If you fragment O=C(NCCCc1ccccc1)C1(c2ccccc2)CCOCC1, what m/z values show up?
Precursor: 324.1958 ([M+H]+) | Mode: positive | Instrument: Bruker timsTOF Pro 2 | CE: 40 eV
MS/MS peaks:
83.049 / 8 = C5H7O+; 91.054 / 100 = C7H7+; 103.055 / 25 = C8H7+;
105.070 / 53 = C8H9+; 115.054 / 6 = C9H7+; 117.070 / 45 = C9H9+;
128.062 / 16 = C10H8+; 131.086 / 98 = C10H11+; 133.065 / 8 = C9H9O+;
133.101 / 5 = C10H13+; 143.086 / 49 = C11H11+; 161.097 / 32 = C11H13O+
CCS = 171.8
